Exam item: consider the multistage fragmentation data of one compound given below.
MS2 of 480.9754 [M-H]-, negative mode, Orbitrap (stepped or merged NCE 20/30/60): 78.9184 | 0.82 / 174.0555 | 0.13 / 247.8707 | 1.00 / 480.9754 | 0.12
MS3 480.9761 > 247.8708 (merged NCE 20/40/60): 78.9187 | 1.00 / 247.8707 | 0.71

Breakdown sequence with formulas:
C19H19Br2N2O3- -(C13H15NO3)-> C6H4Br2N-
Formula: C19H20Br2N2O3
Smiles: CC1(C)OCC(NC(=O)Nc2ccc(Br)cc2Br)C(c2ccccc2)O1
